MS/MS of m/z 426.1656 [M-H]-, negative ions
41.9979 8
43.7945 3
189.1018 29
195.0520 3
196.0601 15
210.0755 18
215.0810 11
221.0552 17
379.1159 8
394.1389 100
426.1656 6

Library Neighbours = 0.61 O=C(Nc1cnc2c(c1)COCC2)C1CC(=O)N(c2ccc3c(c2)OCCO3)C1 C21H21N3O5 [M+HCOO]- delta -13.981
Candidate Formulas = C16H30ClN3O8 (+1.7 ppm), C18H29F4N3S2 (-2.4 ppm), C22H25N3O6 (-3.4 ppm); 73 CHNOPSFCl formulas within 5 ppm
Formula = C22H25N3O6
Fragments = 394.1389 C21H20N3O5-, 221.0552 C10H9N2O4-, 215.0810 C12H11N2O2-, 210.0755 C10H12NO4-, 196.0601 C9H10NO4-, 195.0520 C9H9NO4-, 189.1018 C11H13N2O-, 41.9979 CNO-
Class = Benzoic acids and derivatives
Groups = ester; methoxy; urea; benzene ring; indole
Name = methyl 4,5-dimethoxy-2-({[2-(5-methoxy-1H-indol-3-yl)ethyl]carbamoyl}amino)benzoate
Smiles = COC(=O)c1cc(OC)c(OC)cc1NC(=O)NCCc1c[nH]c2ccc(OC)cc12
Instrument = Orbitrap ID-X
Collision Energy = NCE 15
